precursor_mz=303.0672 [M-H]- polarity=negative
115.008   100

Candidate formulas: C12H12N6O2S (+0.8 ppm), C11H13F5O4 (+3.5 ppm), C11H22ClFO2S2 (+3.6 ppm), C9H10F2N6O4 (+4.3 ppm); 33 CHNOPSFCl formulas within 5 ppm
Neutral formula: C12H12N6O2S
Key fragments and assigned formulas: 115.008 C2H3N4S-
Which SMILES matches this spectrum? Cn1nnnc1SCCn1c(=O)[nH]c2ccccc2c1=O
Instrument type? Orbitrap ID-X
Energy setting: NCE 15%
